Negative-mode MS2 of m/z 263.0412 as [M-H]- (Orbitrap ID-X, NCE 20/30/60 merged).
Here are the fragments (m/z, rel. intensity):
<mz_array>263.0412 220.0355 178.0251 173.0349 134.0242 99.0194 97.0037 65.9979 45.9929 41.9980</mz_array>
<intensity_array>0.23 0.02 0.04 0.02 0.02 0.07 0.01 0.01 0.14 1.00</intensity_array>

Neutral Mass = 264.0495
Candidate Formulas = C11H15ClFO2P (+1.0 ppm), C7H12ClF3N2O3 (-1.4 ppm), C7H14F2O6S (+2.1 ppm), C10H8N4O5 (-3.8 ppm); 19 CHNOPSFCl formulas within 5 ppm
Formula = C10H8N4O5
Fragments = 178.0251 C7H4N3O3-, 99.0194 C3H3N2O2-, 45.9929 NO2-, 41.9980 CNO-
Rdbe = 9
Smiles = O=C1CN(N=CC=Cc2ccc([N+](=O)[O-])o2)C(=O)N1
Name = Furagin
